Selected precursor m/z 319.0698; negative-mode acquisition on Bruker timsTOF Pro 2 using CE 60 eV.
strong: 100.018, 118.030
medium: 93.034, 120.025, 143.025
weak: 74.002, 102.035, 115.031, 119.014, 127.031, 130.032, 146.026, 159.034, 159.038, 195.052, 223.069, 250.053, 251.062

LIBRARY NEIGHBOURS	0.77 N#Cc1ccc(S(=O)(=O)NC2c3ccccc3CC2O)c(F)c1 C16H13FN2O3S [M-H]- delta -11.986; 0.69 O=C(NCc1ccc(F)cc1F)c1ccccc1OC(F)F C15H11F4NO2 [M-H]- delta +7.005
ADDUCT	[M-H]-
CANDIDATE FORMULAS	C16H11F3N2O2 (-0.6 ppm), C19H13FN2S (-4.0 ppm), C15H17N2O2PS (+7.0 ppm), C8H21ClN4O3S2 (+8.5 ppm), C11H17F4O4P (-9.3 ppm); 81 CHNOPSFCl formulas within 10 ppm
FORMULA	C16H11F3N2O2
FRAGMENTS	120.025 C7H3FN-, 118.030 C7H4NO-, 102.035 C7H4N-, 100.018 C7H2N-, 93.034 C6H5O-
SMILES	N#Cc1ccc(CNC(=O)c2ccccc2OC(F)F)c(F)c1
